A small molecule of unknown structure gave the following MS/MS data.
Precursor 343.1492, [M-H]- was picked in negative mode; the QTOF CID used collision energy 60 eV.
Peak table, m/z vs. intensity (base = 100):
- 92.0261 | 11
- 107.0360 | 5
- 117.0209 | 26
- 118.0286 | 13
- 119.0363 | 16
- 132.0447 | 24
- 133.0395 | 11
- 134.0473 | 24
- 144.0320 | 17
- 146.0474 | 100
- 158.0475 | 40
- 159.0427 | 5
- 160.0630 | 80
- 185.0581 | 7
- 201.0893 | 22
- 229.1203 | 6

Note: [M-H]- assumed; M = 343.1492 + 1.0073 = 344.1565 Da.
Formula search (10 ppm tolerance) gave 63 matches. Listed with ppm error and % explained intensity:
C17H18F2N6 +1.1 ppm, 100%
C14H19F3N6O -2.2 ppm, 98%
C12H21FN8OS +6.3 ppm, 98%
Selected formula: C17H18F2N6 (error +1.1 ppm, RDBE 11).
Annotated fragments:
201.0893 C9H9N6-, loss of C8H8F2
160.0630 C7H6N5-, loss of C10H11F2N
158.0475 C7H4N5-, loss of C10H13F2N
146.0474 C6H4N5-, loss of C11H13F2N
144.0320 C6H2N5-, loss of C11H15F2N
134.0473 C5H4N5-, loss of C12H13F2N; deprotonated adenine
132.0447 C6H4N4-, loss of C11H13F2N2
119.0363 C5H3N4-, loss of C12H14F2N2
117.0209 C5HN4-, loss of C12H16F2N2
Best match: CC(c1ccc(F)cc1F)N1CCN(c2ncnc3nc[nH]c23)CC1 [C17H18F2N6]
